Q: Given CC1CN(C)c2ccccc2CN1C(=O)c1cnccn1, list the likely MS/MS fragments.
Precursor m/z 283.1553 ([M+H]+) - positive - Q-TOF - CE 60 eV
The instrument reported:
79.029 (22, C4H3N2+), 91.055 (43, C7H7+), 106.040 (34, C5H4N3+), 118.066 (57, C8H8N+), 130.065 (15, C9H8N+), 132.081 (13, C9H10N+), 134.097 (21, C9H12N+), 144.081 (100, C10H10N+)
